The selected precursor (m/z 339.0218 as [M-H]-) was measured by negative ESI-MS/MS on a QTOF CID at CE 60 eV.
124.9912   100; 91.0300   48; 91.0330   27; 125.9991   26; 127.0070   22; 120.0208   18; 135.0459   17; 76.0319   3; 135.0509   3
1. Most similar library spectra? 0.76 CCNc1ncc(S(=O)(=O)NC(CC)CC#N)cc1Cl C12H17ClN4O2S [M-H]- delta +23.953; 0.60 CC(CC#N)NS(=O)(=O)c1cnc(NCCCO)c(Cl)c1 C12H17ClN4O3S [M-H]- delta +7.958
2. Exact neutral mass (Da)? 340.0285
3. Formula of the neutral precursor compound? C14H13ClN2O4S
4. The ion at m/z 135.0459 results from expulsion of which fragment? C6H5ClN2O2S
5. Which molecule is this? methyl 4-{[(3-chloropyridin-2-yl)sulfamoyl]methyl}benzoate
6. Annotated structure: COC(=O)c1ccc(CS(=O)(=O)Nc2ncccc2Cl)cc1
